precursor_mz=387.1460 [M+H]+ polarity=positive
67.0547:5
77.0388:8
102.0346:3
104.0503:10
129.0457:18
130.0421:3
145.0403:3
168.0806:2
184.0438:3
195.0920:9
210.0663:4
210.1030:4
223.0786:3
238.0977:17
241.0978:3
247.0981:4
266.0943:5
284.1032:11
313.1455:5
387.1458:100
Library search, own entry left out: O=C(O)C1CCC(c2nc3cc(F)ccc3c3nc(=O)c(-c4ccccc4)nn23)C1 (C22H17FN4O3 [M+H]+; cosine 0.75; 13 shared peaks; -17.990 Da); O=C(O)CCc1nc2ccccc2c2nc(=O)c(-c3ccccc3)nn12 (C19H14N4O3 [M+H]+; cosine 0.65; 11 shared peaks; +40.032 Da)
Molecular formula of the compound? C22H18N4O3
What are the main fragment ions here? 313.1455 C20H17N4+, 247.0981 C15H11N4+, 77.0388 C6H5+, 67.0547 C5H7+
Structure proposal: O=C(O)C1CCC(c2nc3ccccc3c3nc(=O)c(-c4ccccc4)nn23)C1
Instrument: Bruker timsTOF Pro 2
CE: stepped 20/40/60 eV
CCS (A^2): 190.4
